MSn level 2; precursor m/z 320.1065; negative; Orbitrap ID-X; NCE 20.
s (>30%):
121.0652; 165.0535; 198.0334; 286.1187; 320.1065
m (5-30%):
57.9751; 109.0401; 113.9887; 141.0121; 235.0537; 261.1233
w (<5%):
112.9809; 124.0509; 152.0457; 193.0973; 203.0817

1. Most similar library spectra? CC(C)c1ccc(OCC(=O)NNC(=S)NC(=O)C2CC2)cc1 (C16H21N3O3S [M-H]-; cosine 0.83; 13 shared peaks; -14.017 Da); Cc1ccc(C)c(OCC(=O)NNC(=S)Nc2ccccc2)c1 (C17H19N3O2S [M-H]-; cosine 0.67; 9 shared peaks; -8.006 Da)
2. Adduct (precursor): [M-H]-
3. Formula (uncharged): C15H19N3O3S
4. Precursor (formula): C15H18N3O3S-
5. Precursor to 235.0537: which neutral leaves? C4H7NO
6. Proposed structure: c1(C)cccc(C)c1OCC(=O)NNC(=S)NC(=O)C1CC1
